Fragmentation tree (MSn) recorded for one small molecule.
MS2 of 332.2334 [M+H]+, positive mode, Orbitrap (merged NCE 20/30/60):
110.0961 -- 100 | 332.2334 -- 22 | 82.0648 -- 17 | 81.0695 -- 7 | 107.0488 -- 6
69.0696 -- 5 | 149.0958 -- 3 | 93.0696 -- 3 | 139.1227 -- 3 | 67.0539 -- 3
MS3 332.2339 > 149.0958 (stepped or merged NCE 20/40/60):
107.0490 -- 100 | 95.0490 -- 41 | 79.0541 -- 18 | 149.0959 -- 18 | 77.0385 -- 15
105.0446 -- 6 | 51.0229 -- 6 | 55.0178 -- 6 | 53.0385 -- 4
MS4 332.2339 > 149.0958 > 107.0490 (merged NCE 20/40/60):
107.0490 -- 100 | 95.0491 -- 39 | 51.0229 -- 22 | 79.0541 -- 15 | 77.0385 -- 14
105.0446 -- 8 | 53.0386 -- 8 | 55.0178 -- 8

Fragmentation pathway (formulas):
C19H30N3O2+ -(C9H17N3O)-> C10H13O+ -(C3H6)-> C7H7O+
Assigned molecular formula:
C19H29N3O2
Write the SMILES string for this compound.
CC(C)Oc1cccc(CNC(=O)CNC2CCNC23CCC3)c1
